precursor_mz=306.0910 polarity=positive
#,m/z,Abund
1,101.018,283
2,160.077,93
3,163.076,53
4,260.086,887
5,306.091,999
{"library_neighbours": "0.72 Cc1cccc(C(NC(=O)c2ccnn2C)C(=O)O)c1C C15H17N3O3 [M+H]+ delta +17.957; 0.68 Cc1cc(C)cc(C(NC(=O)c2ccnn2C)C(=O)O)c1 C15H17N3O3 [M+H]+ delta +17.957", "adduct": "[M+H]+", "formula": "C14H15N3O3S", "fragments": "260.086 C13H14N3OS+, 163.076 C10H11O2+, 160.077 C10H10NO+, 101.018 C3H5N2S+", "smiles": "Cc1ccc(C(NC(=O)c2snnc2C)C(=O)O)cc1C", "instrument": "Bruker timsTOF Pro 2", "collision_energy": "20 eV", "ccs": "176.4"}
